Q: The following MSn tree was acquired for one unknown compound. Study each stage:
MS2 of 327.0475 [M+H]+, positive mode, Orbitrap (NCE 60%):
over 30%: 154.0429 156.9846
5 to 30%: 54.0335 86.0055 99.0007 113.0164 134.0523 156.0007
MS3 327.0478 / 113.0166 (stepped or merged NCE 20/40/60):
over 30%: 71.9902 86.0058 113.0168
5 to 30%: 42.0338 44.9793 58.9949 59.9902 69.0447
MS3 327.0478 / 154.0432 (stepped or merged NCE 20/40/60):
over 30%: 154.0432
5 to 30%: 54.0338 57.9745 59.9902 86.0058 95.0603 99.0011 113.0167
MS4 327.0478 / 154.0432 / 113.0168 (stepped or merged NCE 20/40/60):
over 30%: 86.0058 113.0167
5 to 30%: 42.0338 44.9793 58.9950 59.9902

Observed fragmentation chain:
C13H13ClFN4OS+, minus C9H8ClFN2O gives C4H5N2S+
C13H13ClFN4OS+, minus C7H5ClFNO gives C6H8N3S+, minus C2H3N gives C4H5N2S+
1. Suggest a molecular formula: C13H12ClFN4OS
2. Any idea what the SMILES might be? Cc1nnc(N2CC(NC(=O)c3cc(F)cc(Cl)c3)C2)s1
3. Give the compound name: 3-Chloro-5-fluoro-N-[1-(5-methyl-1,3,4-thiadiazol-2-yl)azetidin-3-yl]benzamide
